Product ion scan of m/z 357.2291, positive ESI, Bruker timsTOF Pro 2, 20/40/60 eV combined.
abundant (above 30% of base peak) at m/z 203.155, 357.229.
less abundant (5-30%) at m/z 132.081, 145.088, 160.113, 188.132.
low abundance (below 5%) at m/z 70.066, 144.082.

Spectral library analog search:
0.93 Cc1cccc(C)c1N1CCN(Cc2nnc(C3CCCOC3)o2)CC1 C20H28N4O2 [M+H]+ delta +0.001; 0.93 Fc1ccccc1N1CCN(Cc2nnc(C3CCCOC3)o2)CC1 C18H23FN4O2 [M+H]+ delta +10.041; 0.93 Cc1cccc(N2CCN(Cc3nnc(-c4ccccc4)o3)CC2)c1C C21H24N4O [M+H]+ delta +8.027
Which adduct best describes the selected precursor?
[M+H]+
Possible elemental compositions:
C20H28N4O2 (+1.7 ppm), C10H26F2N10O2 (+2.8 ppm), C13H25FN10O (+6.0 ppm), C17H29F5N2 (-9.2 ppm); 36 CHNOPSFCl formulas within 10 ppm
Which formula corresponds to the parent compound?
C20H28N4O2
Contained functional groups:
tertiary amine, aniline nitrogen, benzene ring, piperazine
Candidate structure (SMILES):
Cc1cccc(N2CCN(Cc3nnc(C4CCCOC4)o3)CC2)c1C
